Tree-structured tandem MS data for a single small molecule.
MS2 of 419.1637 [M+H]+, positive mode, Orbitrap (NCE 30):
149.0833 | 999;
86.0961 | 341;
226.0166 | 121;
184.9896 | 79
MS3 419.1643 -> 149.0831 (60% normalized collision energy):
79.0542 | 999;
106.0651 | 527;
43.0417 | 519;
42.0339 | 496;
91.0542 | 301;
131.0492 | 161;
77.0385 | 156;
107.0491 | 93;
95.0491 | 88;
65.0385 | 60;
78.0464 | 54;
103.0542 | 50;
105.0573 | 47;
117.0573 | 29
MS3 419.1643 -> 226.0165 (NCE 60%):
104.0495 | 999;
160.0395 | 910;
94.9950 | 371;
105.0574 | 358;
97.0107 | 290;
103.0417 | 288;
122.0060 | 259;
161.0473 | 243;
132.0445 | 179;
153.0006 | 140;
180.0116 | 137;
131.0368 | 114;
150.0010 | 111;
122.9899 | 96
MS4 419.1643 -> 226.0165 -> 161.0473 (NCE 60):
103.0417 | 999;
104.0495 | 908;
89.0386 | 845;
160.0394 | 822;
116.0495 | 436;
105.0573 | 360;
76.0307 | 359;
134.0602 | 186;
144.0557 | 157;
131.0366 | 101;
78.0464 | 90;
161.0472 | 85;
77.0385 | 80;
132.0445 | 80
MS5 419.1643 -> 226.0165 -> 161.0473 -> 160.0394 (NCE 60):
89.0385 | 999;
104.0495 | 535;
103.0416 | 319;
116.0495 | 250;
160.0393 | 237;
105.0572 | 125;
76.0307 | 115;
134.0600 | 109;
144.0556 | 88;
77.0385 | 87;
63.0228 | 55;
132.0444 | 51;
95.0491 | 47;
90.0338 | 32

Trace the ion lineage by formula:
C21H27N2O5S+ -(C12H16NO4S)-> C9H11NO+
C21H27N2O5S+ -(C12H19NO)-> C9H8NO4S+
What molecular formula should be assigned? C21H26N2O5S. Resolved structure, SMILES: COc1ccccc1C(CNS(=O)(=O)c1ccc2c(c1)OCO2)N1CCCCC1.
